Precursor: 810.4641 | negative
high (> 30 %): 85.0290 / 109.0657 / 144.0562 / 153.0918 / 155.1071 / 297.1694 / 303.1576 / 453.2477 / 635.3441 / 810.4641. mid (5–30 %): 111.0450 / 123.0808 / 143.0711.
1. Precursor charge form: [M-H]-
2. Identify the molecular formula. C43H65N5O10
3. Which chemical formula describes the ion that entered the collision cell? C43H64N5O10-
4. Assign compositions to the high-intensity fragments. 635.3441 C35H47N4O7-; 453.2477 C24H37O8-; 144.0562 C8H6N3-; 109.0657 C7H9O-; 85.0290 C4H5O2-
5. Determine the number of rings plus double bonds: 14
6. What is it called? Telithromycin
7. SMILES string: CCC1OC(=O)C(C)C(=O)C(C)C(OC2OC(C)CC(N(C)C)C2O)C(C)(OC)CC(C)C(=O)C(C)C2N(CCCCn3cnc(-c4cccnc4)c3)C(=O)OC12C
8. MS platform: Orbitrap ID-X, MSn scans merged into one pseudo-MS2
9. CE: stepped or merged NCE 20/30/40/60
